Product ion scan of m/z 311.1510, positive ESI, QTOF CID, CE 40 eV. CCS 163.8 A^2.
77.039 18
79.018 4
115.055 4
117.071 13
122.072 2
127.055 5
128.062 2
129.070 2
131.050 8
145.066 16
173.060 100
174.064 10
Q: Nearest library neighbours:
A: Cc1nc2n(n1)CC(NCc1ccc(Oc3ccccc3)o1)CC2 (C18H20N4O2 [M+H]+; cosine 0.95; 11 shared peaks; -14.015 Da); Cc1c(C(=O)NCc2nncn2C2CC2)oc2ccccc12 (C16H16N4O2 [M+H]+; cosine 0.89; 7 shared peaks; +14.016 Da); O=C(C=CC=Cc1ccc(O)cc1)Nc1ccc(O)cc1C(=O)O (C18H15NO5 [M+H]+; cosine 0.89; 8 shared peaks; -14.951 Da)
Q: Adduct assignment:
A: [M+H]+
Q: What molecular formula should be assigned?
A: C17H18N4O2
Q: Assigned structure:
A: c1ccc(Oc2ccc(CNC3CCc4ncnn4C3)o2)cc1
